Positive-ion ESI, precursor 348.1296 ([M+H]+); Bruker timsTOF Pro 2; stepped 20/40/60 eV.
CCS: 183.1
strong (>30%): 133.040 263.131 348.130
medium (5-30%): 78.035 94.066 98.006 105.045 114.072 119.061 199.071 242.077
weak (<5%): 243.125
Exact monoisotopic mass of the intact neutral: 347.1216. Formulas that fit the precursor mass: C14H21NO9 (+2.0 ppm), C16H18FN5OS (+2.1 ppm), C13H22N3O6P (-6.6 ppm), C13H28ClFNO2PS (-8.0 ppm), C14H28Cl2FNOS (-8.5 ppm); 71 CHNOPSFCl formulas within 10 ppm. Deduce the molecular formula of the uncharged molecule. C16H18FN5OS. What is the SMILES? Cn1cc(C#N)cc1C(=O)NCC1CC(F)CN1Cc1nccs1.
